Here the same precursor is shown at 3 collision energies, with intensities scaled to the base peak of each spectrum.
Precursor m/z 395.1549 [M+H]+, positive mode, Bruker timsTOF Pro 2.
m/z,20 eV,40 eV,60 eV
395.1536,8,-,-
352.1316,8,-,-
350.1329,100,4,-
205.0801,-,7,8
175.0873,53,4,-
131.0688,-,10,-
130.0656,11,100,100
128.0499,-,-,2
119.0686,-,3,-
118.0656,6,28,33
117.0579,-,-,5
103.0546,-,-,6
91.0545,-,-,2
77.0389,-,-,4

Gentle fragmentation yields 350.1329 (C20H20N3OS+) as the main ion, while stronger fragmentation makes 130.0656 (C9H8N+) the main ion.
1. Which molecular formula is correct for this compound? C21H22N4O2S
2. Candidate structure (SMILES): c12c(sc(NC(=O)CN3c4ccccc4CC3C(N)=O)c1C#N)CCCCC2
